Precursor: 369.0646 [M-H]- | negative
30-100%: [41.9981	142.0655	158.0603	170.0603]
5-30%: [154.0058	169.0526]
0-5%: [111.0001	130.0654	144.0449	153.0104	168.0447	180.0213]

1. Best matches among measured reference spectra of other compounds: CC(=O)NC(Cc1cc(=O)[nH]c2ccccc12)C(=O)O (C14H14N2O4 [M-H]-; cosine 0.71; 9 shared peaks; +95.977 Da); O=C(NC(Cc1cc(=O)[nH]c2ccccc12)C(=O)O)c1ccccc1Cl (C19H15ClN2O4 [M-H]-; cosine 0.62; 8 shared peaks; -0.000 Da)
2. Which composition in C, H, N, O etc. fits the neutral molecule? C19H15ClN2O4
3. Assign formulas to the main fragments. 170.0603 C11H8NO-, 168.0447 C11H6NO-, 154.0058 C7H5ClNO-, 41.9981 CNO-
4. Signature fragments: 41.9981 = cyanate
5. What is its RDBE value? 13
6. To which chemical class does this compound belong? Benzene and substituted derivatives / Benzoic acids and derivatives
7. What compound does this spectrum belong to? rebamipide
8. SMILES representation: O=C(NC(Cc1cc(=O)[nH]c2ccccc12)C(=O)O)c1ccc(Cl)cc1
9. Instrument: Orbitrap ID-X
10. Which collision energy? 60% (normalized)
